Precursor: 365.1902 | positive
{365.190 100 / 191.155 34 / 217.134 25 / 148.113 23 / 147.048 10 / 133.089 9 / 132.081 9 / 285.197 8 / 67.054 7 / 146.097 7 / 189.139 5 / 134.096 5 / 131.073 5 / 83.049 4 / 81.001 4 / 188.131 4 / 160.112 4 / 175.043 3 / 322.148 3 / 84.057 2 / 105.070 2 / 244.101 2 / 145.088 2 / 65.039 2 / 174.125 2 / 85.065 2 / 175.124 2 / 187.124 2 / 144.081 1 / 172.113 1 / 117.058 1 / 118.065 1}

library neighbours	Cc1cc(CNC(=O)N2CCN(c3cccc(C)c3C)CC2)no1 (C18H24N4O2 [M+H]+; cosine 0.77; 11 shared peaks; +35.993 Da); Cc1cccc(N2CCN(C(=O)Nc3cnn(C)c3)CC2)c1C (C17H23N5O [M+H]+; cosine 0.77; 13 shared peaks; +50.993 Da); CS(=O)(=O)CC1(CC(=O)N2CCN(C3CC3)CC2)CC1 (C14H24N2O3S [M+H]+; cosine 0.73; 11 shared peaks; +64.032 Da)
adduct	[M+H]+
formula	C19H28N2O3S
name	1-[4-(2,5-dimethylphenyl)piperazin-1-yl]-2-[1-(methanesulfonylmethyl)cyclopropyl]ethan-1-one
smiles	Cc1ccc(C)cc1N1CCN(C(=O)CC2(CS(C)(=O)=O)CC2)CC1
instrument	Bruker timsTOF Pro 2
collision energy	stepped 20/40/60 eV
ccs	183.1
